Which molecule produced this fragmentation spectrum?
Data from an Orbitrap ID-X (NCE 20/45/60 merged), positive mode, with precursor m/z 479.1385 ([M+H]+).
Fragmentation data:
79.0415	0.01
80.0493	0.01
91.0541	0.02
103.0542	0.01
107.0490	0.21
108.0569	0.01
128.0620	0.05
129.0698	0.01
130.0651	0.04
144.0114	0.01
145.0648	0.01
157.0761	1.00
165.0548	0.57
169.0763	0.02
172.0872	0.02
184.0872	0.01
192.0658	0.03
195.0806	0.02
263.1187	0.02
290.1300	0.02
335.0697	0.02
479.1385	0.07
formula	C24H22N4O5S
class	Azoles / Pyrazoles
name	Taprenepag
smiles	O=C(O)COc1cccc(CN(Cc2ccc(-n3cccn3)cc2)S(=O)(=O)c2cccnc2)c1
